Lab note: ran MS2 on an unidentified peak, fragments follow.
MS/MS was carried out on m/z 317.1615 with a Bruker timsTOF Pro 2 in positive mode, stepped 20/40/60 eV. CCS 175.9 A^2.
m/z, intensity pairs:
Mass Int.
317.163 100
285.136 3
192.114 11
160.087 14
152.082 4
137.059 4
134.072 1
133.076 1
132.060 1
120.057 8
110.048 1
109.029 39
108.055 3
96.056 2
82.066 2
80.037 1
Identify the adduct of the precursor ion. [M+H]+. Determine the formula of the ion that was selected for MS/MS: C16H21N4O3+. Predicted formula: C16H20N4O3. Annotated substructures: amide; methoxy; pyrrolidine; furan; pyrimidine. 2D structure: COC1CC(CNC(=O)c2cocc2C)N(c2ccncn2)C1. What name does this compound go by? N-{[(2R,4R)-4-methoxy-1-(pyrimidin-4-yl)pyrrolidin-2-yl]methyl}-4-methylfuran-3-carboxamide.
